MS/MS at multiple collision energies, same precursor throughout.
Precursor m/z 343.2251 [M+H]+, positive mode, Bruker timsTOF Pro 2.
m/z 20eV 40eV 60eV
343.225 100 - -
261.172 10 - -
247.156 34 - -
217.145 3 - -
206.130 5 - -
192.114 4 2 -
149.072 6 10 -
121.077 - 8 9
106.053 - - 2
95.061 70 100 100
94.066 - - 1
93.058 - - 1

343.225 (C18H27N6O+) rules the low-energy spectrum, and 95.061 (C5H7N2+) rules the high-energy one.
- Molecular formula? C18H26N6O
- Assigned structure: CN(C)c1ccc(C(=O)N2CCCN(Cc3cnn(C)c3)CC2)nc1
